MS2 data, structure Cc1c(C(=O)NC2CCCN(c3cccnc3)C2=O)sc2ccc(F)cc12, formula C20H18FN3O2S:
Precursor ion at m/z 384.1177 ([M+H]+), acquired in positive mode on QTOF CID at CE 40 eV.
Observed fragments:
94.0530 4
96.0450 3
107.0610 2
119.0608 5
147.0925 53
149.1081 3
163.0758 2
165.0177 4
165.1027 3
175.0881 3
190.0982 2
191.1062 17
192.0289 2
193.0126 100
246.0754 3
310.0821 6
338.0776 15
366.1082 6
384.1195 18
Collision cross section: 196.4
